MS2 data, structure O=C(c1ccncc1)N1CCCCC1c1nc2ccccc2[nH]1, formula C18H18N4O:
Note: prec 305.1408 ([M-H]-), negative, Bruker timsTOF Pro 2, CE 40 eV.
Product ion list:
78.0349;0.065 = C5H4N-
121.0410;0.368 = C6H5N2O-
130.0536;0.121 = C8H6N2-
131.0611;0.106 = C8H7N2-
156.0696;0.059 = C10H8N2-
167.0619;0.400 = C11H7N2-
171.0924;0.084 = C11H11N2-
181.0768;0.051 = C12H9N2-
183.0932;1.000 = C12H11N2-
198.1036;0.052 = C12H12N3-
226.0985;0.119 = C13H12N3O-
305.1418;0.050 = C18H17N4O-
Collision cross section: 175.2
